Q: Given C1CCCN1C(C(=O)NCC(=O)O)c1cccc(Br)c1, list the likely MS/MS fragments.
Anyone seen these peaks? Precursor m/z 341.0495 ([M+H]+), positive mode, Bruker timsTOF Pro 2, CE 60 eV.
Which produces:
[72.0811, 0.05] (C4H10N+),
[89.0386, 0.06],
[90.0467, 0.15],
[104.0624, 0.03],
[115.0549, 0.04],
[117.0577, 0.12],
[129.0701, 0.12],
[130.0654, 0.04],
[130.0780, 0.23],
[144.0445, 0.03] (C9H6NO+),
[145.0526, 0.28] (C9H7NO+),
[158.0968, 0.05] (C11H12N+),
[159.1032, 0.03],
[168.9653, 1.00] (C7H6Br+),
[185.9726, 0.03],
[195.9758, 0.09] (C8H7BrN+),
[238.0225, 0.31] (C11H13BrN+)
CCS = 171.9
